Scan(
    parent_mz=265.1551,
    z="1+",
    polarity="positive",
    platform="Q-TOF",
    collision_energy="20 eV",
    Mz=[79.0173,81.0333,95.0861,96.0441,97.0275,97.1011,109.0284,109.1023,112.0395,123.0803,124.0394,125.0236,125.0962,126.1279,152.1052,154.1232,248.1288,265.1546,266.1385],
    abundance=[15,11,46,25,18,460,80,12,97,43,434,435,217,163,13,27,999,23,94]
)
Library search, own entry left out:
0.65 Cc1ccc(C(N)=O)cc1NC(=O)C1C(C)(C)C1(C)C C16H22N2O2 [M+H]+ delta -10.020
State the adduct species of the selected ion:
[M+H]+
Which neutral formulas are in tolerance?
C7H20N8OS (-1.0 ppm), C14H20N2O3 (+1.6 ppm), C11H21FN2O4 (-2.7 ppm), C9H21ClN6O (+4.9 ppm); 12 CHNOPSFCl formulas within 10 ppm
Based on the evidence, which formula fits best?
C14H20N2O3
Fragment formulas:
248.1288 C14H18NO3+; 126.1279 C8H16N+; 125.0962 C8H13O+; 124.0394 C6H6NO2+; 97.1011 C7H13+
Detected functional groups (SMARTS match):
amide; furan
SMILES:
NC(=O)c1ccc(CNC(=O)C2CCCCCC2)o1
Common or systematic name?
5-[(cycloheptylformamido)methyl]furan-2-carboxamide
